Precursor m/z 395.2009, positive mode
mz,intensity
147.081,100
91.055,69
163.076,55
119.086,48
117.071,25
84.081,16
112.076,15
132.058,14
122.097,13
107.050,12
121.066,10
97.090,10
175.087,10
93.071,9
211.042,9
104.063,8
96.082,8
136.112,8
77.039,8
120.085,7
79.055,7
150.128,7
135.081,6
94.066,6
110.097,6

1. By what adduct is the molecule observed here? [M+H]+
2. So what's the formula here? C20H30N2O4S
3. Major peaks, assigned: 147.081 C10H11O+; 119.086 C9H11+; 117.071 C9H9+; 91.055 C7H7+; 84.081 C5H10N+
4. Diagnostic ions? 91.055 = benzyl/tropylium, 84.081 = tetrahydropyridinium (piperidine type)
5. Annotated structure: CC1(C)Cc2cc(S(=O)(=O)N3CCCCC3C3CC(N)CCO3)ccc2O1
6. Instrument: Bruker timsTOF Pro 2
7. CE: 60 eV
8. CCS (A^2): 200.2
